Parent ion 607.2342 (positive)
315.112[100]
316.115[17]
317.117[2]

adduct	[2M+Na]+
formula	C15H17FN2O3
fragments	315.112 C15H17FN2NaO3+
instrument	Bruker timsTOF Pro 2
collision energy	20 eV
ccs	235.7
